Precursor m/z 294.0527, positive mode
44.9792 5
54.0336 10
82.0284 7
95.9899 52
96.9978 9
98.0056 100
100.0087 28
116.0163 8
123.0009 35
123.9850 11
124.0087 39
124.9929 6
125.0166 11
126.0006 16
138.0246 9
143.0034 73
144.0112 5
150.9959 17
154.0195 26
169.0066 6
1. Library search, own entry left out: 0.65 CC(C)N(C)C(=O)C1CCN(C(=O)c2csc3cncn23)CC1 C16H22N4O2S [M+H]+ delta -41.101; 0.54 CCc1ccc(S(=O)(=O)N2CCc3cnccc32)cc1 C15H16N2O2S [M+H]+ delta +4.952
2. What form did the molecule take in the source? [M+H]+
3. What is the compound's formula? C10H10F3N3O2S
4. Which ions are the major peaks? 150.9959 C6H3N2OS+, 125.0166 C5H5N2S+, 124.0087 C5H4N2S+, 123.0009 C5H3N2S+, 82.0284 C4H4NO+, 54.0336 C3H4N+
5. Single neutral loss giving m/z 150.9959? C4H8F3NO
6. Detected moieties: amide, alcohol, imidazole, thiazole, trifluoromethyl
7. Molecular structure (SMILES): CC(O)(CNC(=O)c1csc2cncn12)C(F)(F)F
8. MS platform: Orbitrap ID-X
9. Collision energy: NCE 60
